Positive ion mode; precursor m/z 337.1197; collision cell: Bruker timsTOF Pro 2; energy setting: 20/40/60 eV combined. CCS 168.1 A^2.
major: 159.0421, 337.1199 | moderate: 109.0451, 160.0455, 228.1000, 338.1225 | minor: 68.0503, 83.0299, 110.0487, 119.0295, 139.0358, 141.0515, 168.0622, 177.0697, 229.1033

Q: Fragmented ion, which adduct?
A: [M+H]+
Q: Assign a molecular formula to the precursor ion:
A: C14H20F3N2O2S+
Q: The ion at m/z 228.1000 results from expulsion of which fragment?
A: C2H7NO2S
Q: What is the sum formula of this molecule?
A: C14H19F3N2O2S
Q: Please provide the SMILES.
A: CCNS(=O)(=O)C1CCN(Cc2ccccc2C(F)(F)F)C1
